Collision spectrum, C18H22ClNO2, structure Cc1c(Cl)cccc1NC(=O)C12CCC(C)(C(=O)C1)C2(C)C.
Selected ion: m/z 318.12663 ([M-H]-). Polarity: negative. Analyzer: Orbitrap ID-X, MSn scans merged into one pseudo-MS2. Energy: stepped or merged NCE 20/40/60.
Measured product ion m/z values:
	109.06575[3] C7H9O-
	111.08139[4] C7H11O-
	134.07369[3]
	140.02679[46] C7H7ClN-
	149.06064[4] C9H9O2-
	149.09694[15] C10H13O-
	151.11256[53] C10H15O-
	300.11563[8] C18H19ClNO-
	318.12646[100] C18H21ClNO2-
